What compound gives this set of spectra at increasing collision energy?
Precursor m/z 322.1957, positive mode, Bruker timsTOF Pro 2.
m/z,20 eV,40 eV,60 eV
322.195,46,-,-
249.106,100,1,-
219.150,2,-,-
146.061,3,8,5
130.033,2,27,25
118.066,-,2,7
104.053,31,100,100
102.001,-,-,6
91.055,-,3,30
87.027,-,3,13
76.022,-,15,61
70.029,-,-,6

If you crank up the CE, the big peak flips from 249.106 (C13H17N2OS+) to 104.053 (C4H10NS+).
Adduct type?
[M+H]+
Product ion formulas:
249.106 C13H17N2OS+, 130.033 C5H8NOS+, 104.053 C4H10NS+, 91.055 C7H7+, 87.027 C4H7S+, 76.022 C2H6NS+
Chemical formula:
C17H27N3OS
Identify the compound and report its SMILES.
CCN(CC)Cc1ccc(CNC(=O)N2CCSCC2)cc1
Which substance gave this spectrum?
N-({4-[(diethylamino)methyl]phenyl}methyl)thiomorpholine-4-carboxamide
